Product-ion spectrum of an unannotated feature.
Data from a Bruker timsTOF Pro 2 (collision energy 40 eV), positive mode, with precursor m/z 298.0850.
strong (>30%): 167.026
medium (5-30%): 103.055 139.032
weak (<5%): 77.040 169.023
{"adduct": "[M+H]+", "formula": "C14H16ClNO4", "smiles": "Cc1cc(C(=O)N2CCOC(C(=O)O)C2)c(Cl)cc1C"}
